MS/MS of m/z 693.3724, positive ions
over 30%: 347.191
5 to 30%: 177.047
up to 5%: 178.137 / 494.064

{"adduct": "[2M+H]+", "neutral_mass": "346.1827", "formula": "C18H26N4OS", "precursor_ion": "C36H53N8O2S2+", "fragments": "347.191 C18H27N4OS+, 177.047 C9H9N2S+", "smiles": "CC(C)C(=O)NC1CCCN(Cc2c(C3CC3)nc3sccn23)C1", "instrument": "Bruker timsTOF Pro 2", "collision_energy": "20 eV", "ccs": "249.0"}
